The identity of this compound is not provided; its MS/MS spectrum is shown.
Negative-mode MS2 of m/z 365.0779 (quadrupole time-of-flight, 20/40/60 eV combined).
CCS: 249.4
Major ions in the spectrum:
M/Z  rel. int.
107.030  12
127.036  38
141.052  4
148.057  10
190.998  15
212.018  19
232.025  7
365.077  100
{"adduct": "[M-H]-", "neutral_mass": "366.0850", "formula": "C17H16F2N2O3S", "rdbe": "10", "smiles": "Cc1cc(F)c(S(=O)(=O)NC2CCN(c3ccccc3)C2=O)cc1F"}
